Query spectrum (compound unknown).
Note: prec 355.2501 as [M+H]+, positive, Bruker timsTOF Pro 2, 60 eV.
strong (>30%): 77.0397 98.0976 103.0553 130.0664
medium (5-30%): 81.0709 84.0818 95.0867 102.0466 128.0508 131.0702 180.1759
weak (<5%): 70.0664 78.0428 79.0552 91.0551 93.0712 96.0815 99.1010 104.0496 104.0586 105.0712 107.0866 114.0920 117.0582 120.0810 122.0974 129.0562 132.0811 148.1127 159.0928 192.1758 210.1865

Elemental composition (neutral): C21H30N4O
Output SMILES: CC1CCC(O)C(C2CCCCN2Cc2cn(-c3ccccc3)nn2)C1
